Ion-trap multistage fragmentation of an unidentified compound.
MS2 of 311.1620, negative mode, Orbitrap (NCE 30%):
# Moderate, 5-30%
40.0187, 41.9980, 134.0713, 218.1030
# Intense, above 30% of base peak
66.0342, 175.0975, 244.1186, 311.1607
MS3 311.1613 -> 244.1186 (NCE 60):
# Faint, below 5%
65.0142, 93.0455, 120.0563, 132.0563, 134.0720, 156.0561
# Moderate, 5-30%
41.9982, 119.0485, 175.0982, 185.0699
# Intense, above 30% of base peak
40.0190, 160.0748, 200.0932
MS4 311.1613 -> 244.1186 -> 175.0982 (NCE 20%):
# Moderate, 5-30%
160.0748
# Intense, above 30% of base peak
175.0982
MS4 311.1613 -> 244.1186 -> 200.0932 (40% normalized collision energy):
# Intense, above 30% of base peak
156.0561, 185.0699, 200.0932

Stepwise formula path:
C16H19N6O- -(C4H5N)-> C12H14N5O- -(C3H3NO)-> C9H11N4-
C16H19N6O- -(C4H5N)-> C12H14N5O- -(C2H4O)-> C10H10N5-
What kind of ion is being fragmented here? [M-H]-. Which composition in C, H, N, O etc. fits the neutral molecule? C16H20N6O. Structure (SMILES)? n1[nH]c(C(=O)NCCn2cccc2)cc1-c1c(C)nn(C)c1C.
